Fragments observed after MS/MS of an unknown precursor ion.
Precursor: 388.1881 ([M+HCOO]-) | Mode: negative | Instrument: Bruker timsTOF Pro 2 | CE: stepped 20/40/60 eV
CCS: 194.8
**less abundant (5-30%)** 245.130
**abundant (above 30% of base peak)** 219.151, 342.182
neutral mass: 343.1896
precursor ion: C20H26N3O5-
fragments: 342.182 C19H24N3O3-, 245.130 C14H17N2O2-, 219.151 C13H19N2O-
neutral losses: CH2O2 (formic acid from the adduct) to 342.182
formula: C19H25N3O3
rdbe: 9
groups: amide, urea, benzene ring, furan
smiles: Cc1ccccc1C(C)(C)CNC(=O)CNC(=O)NCc1ccco1
